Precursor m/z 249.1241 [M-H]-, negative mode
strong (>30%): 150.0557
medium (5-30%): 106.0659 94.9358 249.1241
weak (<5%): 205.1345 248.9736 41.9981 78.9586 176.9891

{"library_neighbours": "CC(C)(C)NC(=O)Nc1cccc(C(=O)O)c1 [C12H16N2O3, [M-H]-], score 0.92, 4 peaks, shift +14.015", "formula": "C13H18N2O3", "fragments": "150.0557 C8H8NO2-; 106.0659 C7H8N-", "diagnostic_ions": "41.9981 = cyanate", "smiles": "Cc1ccc(C(=O)O)cc1NC(=O)NC(C)(C)C", "instrument": "Orbitrap ID-X", "collision_energy": "stepped or merged NCE 20/30/60"}
